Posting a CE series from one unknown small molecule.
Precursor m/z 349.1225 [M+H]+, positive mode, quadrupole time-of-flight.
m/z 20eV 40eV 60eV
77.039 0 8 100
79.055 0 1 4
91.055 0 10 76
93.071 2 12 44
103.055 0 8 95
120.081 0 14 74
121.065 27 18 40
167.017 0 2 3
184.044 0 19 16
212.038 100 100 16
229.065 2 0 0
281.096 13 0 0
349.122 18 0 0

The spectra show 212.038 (C9H10NO3S+) as the strongest signal at low energy, with 77.039 (C6H5+) taking its place at high energy.
- What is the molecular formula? C17H20N2O4S
- SMILES: Cc1cc(S(N)(=O)=O)cc(C(=O)N2CCCC2c2ccco2)c1C
